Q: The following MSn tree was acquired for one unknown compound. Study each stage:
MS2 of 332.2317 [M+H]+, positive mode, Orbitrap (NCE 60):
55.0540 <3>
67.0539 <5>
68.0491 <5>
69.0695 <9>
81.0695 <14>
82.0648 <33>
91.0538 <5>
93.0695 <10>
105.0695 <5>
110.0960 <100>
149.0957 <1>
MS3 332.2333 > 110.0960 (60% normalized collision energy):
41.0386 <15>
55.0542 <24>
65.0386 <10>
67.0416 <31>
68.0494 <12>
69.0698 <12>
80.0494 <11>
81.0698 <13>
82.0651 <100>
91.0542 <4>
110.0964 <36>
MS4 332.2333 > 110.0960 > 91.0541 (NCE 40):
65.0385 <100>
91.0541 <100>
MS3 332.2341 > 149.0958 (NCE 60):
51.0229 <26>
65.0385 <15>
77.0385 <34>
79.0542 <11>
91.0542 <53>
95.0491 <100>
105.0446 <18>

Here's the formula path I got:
C19H30N3O2+ -(C12H18N2O2)-> C7H12N+ -(H5N)-> C7H7+
C19H30N3O2+ -(C9H17N3O)-> C10H13O+
1. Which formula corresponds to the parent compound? C19H29N3O2
2. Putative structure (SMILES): C(NC(=O)CNC1CCNC12CCC2)c1ccc(COCC)cc1
